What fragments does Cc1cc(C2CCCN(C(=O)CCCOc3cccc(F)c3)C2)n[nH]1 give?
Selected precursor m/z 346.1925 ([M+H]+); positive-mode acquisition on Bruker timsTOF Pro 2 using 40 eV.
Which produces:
[
69.034;6%
70.065;7%
95.061;12%
97.076;25%
121.077;5%
135.092;4%
137.108;16%
149.108;37%
164.119;8%
166.134;100%
192.113;7%
234.161;89%
]
CCS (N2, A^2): 171.9
